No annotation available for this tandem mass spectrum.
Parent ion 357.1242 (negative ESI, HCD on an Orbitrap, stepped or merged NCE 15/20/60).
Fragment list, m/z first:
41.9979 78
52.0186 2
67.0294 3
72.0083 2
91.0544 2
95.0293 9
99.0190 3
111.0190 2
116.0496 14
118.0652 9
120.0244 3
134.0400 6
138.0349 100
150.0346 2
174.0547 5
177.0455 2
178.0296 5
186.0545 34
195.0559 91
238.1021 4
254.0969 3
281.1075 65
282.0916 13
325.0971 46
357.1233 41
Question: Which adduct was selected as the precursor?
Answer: [M-H]-
Question: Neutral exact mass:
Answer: 358.1329
Question: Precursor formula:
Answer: C19H18FN2O4-
Question: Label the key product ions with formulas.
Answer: 325.0971 C18H14FN2O3-; 282.0916 C17H13FNO2-; 281.1075 C17H14FN2O-; 186.0545 C11H8NO2-; 118.0652 C8H8N-; 116.0496 C8H6N-; 95.0293 C6H4F-; 41.9979 CNO-
Question: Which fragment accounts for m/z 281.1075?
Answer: C17H14FN2O-
Question: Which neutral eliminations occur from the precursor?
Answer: CH4O (methanol) to 325.0971
Question: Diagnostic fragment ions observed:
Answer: 41.9979 = cyanate
Question: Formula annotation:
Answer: C19H19FN2O4
Question: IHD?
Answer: 11
Question: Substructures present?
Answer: ester, amide, methoxy, benzene ring, aryl fluoride
Question: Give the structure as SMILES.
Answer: COC(=O)C(Cc1ccccc1)NC(=O)CNC(=O)c1ccc(F)cc1
